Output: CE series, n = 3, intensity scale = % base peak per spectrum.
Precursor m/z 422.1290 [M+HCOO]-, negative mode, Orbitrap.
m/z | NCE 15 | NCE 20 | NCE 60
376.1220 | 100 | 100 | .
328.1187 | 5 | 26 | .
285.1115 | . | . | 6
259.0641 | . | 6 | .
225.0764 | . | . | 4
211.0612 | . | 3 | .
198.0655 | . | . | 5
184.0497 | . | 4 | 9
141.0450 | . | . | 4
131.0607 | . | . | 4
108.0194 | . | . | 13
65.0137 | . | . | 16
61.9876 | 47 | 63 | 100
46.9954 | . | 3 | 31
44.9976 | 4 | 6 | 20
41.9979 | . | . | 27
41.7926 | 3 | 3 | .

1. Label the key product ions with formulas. 376.1220 C20H18N5OS-; 328.1187 C19H14N5O-; 46.9954 CH3S-
2. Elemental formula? C20H19N5OS
3. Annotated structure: CSc1nn(Cc2ccccc2)c(N)c1-c1nc(-c2cccc(C)c2)no1
